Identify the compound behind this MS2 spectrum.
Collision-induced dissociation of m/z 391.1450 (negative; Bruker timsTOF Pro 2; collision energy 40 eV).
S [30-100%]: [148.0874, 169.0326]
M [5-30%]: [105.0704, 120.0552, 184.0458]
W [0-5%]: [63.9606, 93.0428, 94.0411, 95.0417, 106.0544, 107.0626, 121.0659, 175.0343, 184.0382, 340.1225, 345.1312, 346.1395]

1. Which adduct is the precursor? [M+HCOO]-
2. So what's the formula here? C17H22N4O2S
3. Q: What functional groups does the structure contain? aniline nitrogen, sulfonamide, benzene ring, piperidine
4. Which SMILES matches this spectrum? n1cccc(NC2CCN(S(=O)(=O)c3ccccc3CC)CC2)n1
5. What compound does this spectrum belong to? N-[1-(2-ethylbenzenesulfonyl)piperidin-4-yl]pyridazin-3-amine
